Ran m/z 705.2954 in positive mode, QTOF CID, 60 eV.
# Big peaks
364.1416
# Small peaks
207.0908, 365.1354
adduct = [2M+Na]+
formula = C22H19N3O
fragments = 364.1416 C22H19N3NaO+
smiles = c1cccc(C(NC(=O)Cc2c[nH]c3ccccc23)c2ccccn2)c1
name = 2-(1H-indol-3-yl)-N-[phenyl(pyridin-2-yl)methyl]acetamide
